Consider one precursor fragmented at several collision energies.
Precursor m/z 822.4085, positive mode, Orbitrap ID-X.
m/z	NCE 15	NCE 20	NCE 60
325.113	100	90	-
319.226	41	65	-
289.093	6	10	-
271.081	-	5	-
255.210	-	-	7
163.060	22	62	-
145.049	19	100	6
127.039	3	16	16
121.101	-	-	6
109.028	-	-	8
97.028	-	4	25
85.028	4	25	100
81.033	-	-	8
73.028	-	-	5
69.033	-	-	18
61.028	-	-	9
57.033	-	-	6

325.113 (C12H21O10+) rules the low-energy spectrum, and 85.028 (C4H5O2+) rules the high-energy one.
1. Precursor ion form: [M+NH4]+
2. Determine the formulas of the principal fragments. 325.113 C12H21O10+, 319.226 C20H31O3+, 289.093 C12H17O8+, 163.060 C6H11O5+, 145.049 C6H9O4+, 127.039 C6H7O3+, 97.028 C5H5O2+, 85.028 C4H5O2+
3. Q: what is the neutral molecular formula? C38H60O18
4. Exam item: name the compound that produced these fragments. Rebaudioside B
5. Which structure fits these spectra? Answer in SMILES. C(O)C1OC(OC2C(O)C(CO)OC(OC34CCC5C(CCC6C(C)(C(=O)O)CCCC56C)(CC3=C)C4)C2OC2OC(CO)C(O)C(O)C2O)C(O)C(O)C1O
